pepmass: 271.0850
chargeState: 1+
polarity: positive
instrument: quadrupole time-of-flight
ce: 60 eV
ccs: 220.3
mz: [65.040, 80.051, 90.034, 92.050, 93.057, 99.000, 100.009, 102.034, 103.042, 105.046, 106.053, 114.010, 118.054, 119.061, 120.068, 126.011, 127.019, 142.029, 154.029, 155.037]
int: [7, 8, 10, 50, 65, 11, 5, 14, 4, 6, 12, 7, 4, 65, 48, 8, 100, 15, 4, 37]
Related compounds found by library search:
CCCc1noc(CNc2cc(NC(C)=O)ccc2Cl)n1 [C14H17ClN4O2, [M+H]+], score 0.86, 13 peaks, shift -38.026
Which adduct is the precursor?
[M+H]+
Formula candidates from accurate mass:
C12H15ClN2O3 (+2.2 ppm), C8H16F2N4S2 (-2.7 ppm), C7H16Cl2N6O (+5.4 ppm), C8H19N2O4PS (-9.6 ppm), C9H15FO8 (+9.7 ppm); 29 CHNOPSFCl formulas within 10 ppm
Which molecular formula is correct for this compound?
C12H15ClN2O3
What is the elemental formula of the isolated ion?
C12H16ClN2O3+
Major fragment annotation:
120.068 C7H8N2+, 119.061 C7H7N2+, 92.050 C6H6N+
How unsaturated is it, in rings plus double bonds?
6
Compound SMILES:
C(C)OC(=O)CNc1cc(NC(C)=O)ccc1Cl
Compound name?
ethyl 2-[(2-chloro-5-acetamidophenyl)amino]acetate
